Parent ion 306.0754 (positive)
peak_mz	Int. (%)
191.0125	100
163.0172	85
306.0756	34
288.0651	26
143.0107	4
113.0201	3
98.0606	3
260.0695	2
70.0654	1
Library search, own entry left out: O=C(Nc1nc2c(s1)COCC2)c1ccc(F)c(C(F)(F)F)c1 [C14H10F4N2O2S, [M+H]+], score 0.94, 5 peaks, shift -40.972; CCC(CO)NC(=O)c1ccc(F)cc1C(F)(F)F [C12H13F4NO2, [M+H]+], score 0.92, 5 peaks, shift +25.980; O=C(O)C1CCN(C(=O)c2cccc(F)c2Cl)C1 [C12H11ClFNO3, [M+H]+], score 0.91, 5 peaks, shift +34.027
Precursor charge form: [M+H]+
From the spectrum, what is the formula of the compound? C13H11F4NO3
Give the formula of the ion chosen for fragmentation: C13H12F4NO3+
Fragmentation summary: 288.0651 C13H10F4NO2+; 143.0107 C7H2F3+
Losses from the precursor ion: H2O (water) to 288.0651
Substructures: carboxylic acid, amide, benzene ring, pyrrolidine, trifluoromethyl, aryl fluoride
Compound: 1-[3-fluoro-5-(trifluoromethyl)benzoyl]pyrrolidine-3-carboxylic acid
Structure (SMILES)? O=C(O)C1CCN(C(=O)c2cc(F)cc(C(F)(F)F)c2)C1
Which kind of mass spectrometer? Bruker timsTOF Pro 2
Energy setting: 20/40/60 eV combined
Collision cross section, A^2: 162.8
